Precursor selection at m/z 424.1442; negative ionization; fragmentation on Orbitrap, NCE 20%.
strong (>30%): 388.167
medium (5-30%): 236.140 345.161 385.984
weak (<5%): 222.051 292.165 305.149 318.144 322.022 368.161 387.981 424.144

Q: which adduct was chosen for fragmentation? [M+Cl]-
Mass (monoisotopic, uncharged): 389.1762
Give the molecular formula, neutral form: C17H25F2N3O5
Which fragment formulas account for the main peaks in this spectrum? 388.167 C17H24F2N3O5-; 368.161 C17H23FN3O5-; 345.161 C16H23F2N2O4-; 236.140 C12H18N3O2-; 222.051 C9H8N3O4-
What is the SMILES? CCCC(CCC)C(=O)Nc1ccn(C2OC(CO)C(O)C2(F)F)c(=O)n1
